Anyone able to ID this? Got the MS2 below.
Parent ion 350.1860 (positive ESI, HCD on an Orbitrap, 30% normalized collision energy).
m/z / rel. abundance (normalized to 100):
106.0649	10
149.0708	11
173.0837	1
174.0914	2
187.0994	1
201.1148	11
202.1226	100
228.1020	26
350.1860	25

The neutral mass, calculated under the [M+H]+ assumption, is 350.1860 - 1.0073 = 349.1787 Da.
5 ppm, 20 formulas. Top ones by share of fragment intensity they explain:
C11H21F2N9O2 +0.3 ppm, 99%
C21H23N3O2 -0.9 ppm, 100%
C12H25FN7O2P -1.2 ppm, 100%
C14H20FN9O +3.5 ppm, 84%
C18H24FN3O3 -4.1 ppm, 100%
Candidate C21H23N3O2 preferred (-0.9 ppm, RDBE 12); candidates such as C18H24FN3O3 achieve the same coverage only with more heteroatom kinds.
Here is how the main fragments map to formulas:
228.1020 C14H14NO2+, loss of C7H10N2
202.1226 C13H16NO+, loss of C8H8N2O
201.1148 C13H15NO+, loss of C8H9N2O
149.0708 C8H9N2O+, loss of C13H15NO
106.0649 C7H8N+, loss of C14H16N2O2
Here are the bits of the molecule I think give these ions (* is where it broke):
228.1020 *C(=O)c1cc(-c2ccc(OC)cc2)cn1CC
202.1226 *c1cc(-c2ccc(OC)cc2)cn1CC
201.1148 *c1cc(-c2ccc(OC)cc2)cn1CC
149.0708 *C(=O)NC(C)c1cccnc1
Identity: 1-ETHYL-4-(4-METHOXYPHENYL)-N-[1-(PYRIDIN-3-YL)ETHYL]-1H-PYRROLE-2-CARBOXAMIDE, C21H23N3O2, structure CCn1cc(-c2ccc(OC)cc2)cc1C(=O)NC(C)c1cccnc1.
